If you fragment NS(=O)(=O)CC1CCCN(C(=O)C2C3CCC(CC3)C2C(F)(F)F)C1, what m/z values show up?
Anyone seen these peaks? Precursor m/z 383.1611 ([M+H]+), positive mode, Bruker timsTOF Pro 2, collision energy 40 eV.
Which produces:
> 30 %:
135.042 [C6H6F3+] 177.089 [C9H12F3+] 179.086
5–30 %:
98.097 [C6H12N+] 115.036 137.077 157.083 162.059 [C6H12NO2S+]
≤ 5 %:
302.174
